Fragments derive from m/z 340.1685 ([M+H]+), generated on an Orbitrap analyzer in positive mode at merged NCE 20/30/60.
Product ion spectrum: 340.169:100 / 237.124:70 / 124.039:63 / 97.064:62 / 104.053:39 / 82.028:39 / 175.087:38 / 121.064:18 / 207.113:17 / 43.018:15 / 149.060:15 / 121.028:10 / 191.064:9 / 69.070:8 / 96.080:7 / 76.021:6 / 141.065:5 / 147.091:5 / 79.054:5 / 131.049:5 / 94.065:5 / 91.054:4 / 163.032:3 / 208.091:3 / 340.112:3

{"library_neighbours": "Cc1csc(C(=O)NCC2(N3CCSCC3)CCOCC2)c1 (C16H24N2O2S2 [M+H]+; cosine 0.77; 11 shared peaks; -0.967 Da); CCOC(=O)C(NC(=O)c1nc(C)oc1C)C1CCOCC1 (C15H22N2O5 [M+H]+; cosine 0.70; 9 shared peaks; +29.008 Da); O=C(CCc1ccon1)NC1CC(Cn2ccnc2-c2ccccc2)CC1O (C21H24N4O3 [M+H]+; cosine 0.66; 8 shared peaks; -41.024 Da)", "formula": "C16H25N3O3S", "fragments": "124.039 C6H6NO2+, 104.053 C4H10NS+, 97.064 C6H9O+", "rdbe": "6", "smiles": "c1(C(=O)NCC2(N3CCSCC3)CCOCC2)c(C)noc1C"}
